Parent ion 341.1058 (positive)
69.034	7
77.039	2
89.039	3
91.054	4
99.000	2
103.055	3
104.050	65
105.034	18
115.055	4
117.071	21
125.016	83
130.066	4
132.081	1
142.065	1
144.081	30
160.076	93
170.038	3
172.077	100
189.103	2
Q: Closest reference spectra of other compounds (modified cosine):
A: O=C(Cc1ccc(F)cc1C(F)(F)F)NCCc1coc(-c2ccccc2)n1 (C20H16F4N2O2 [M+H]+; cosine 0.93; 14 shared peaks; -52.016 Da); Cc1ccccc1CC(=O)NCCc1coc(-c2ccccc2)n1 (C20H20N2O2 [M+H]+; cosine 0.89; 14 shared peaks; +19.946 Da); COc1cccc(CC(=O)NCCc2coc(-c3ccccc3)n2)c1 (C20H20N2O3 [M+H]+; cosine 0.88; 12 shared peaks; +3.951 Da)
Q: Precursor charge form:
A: [M+H]+
Q: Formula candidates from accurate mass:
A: C16H20O6S (+1.4 ppm), C19H17ClN2O2 (+2.0 ppm), C18H22Cl2O2 (-3.4 ppm), C10H16N10S2 (-4.6 ppm), C13H24O6S2 (-8.5 ppm); 91 CHNOPSFCl formulas within 10 ppm
Q: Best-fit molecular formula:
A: C19H17ClN2O2
Q: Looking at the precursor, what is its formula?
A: C19H18ClN2O2+
Q: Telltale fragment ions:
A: 125.016 = chlorobenzyl; 91.054 = benzyl/tropylium
Q: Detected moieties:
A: amide, benzene ring, aryl chloride
Q: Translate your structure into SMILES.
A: O=C(Cc1ccccc1Cl)NCCc1coc(-c2ccccc2)n1
Q: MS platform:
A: Bruker timsTOF Pro 2
Q: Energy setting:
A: 40 eV
Q: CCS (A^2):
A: 176.7
